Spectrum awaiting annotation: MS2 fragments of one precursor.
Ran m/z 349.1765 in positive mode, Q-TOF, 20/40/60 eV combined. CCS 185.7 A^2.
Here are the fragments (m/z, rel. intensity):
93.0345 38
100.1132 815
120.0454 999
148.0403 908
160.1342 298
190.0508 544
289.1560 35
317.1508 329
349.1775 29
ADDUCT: [M+H]+
FORMULA: C18H24N2O5
SMILES: c12ccccc1OC(CC(=O)N(C)C(CC(C)C)C(=O)OC)C(=O)N2
NAME: methyl (2S)-4-methyl-2-[N-methyl-2-(3-oxo-3,4-dihydro-2H-1,4-benzoxazin-2-yl)acetamido]pentanoate
